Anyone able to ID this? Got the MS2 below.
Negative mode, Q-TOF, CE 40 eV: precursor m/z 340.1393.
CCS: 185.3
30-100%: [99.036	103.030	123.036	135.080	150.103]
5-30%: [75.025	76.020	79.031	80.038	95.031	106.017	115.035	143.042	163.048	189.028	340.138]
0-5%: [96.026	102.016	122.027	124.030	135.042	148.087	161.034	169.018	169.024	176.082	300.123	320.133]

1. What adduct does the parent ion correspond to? [M-H]-
2. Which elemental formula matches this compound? C15H18F3N5O
3. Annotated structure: Cn1nc2c(c1NC(=O)Cc1ccn(CC(F)(F)F)n1)CCCC2
